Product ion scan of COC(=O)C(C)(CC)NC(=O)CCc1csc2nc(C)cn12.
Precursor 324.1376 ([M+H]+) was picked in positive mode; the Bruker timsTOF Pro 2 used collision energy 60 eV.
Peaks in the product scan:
strong (>30%): 151.0332 [C7H7N2S+] 165.0488 [C8H9N2S+]
medium (5-30%): 107.0607 113.0174 119.0608 133.0765 138.0276 152.0409 [C7H8N2S+] 167.0488 193.0434 [C9H9N2OS+]
weak (<5%): 82.0527 86.0062 115.0326 124.0222 125.0175 [C5H5N2S+] 137.0177 [C6H5N2S+]
